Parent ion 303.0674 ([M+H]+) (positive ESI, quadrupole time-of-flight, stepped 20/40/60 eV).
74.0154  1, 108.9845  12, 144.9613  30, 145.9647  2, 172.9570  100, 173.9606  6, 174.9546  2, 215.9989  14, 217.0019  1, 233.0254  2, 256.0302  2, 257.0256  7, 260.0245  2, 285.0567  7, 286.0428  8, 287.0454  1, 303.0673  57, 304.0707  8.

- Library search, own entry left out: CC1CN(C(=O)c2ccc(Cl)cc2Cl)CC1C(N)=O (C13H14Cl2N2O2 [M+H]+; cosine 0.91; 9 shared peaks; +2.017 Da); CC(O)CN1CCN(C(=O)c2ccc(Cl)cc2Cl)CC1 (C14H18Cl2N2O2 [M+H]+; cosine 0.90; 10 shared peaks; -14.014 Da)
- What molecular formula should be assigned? C13H16Cl2N2O2
- Major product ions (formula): 286.0428 C13H14Cl2NO2+, 215.9989 C9H8Cl2NO+, 172.9570 C7H3Cl2O+, 144.9613 C6H3Cl2+, 108.9845 C6H2Cl+
- Which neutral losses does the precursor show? H3N (ammonia) to 286.0428
- Please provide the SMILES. O=C(c1c(Cl)cccc1Cl)N1CCNC(CCO)C1
